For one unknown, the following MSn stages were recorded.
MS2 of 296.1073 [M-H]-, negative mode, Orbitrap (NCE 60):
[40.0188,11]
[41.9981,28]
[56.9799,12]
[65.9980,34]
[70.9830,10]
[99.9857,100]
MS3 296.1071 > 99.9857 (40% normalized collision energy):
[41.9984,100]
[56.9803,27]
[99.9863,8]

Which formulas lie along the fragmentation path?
C13H18N3O3S- -(C10H16N2O2)-> C3H2NOS-
- Elemental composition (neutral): C13H19N3O3S
- Deduced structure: CCNC(=O)CC1CCCCN1C(=O)c1csc(=O)[nH]1
